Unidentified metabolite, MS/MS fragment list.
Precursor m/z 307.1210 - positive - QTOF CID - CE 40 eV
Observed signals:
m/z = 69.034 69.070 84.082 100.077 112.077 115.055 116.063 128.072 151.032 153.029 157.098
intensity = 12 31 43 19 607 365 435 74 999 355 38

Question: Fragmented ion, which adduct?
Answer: [M+H]+
Question: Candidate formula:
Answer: C16H19ClN2O2
Question: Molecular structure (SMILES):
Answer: CC1(C(=O)NC2CCc3c(Cl)cccc32)CCC(=O)NC1
Question: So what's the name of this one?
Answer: N-(4-chloro-2,3-dihydro-1H-inden-1-yl)-3-methyl-6-oxopiperidine-3-carboxamide
